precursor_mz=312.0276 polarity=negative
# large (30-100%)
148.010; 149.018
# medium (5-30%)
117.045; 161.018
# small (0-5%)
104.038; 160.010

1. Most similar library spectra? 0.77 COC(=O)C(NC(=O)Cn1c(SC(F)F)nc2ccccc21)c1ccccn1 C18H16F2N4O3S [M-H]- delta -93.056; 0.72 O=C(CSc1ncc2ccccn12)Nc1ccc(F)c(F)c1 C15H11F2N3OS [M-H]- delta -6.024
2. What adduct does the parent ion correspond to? [M-H]-
3. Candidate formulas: C13H12ClNO6 (-1.4 ppm), C15H11N3OS2 (+1.7 ppm), C14H7N3O6 (+4.4 ppm); 77 CHNOPSFCl formulas within 10 ppm
4. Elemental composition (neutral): C15H11N3OS2
5. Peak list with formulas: 149.018 C7H5N2S-; 148.010 C7H4N2S-; 117.045 C7H5N2-
6. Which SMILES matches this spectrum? c1csc(-c2cnc(CSc3nc4ccccc4[nH]3)o2)c1
7. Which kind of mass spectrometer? Bruker timsTOF Pro 2
8. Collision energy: 40 eV
9. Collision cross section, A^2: 171.2
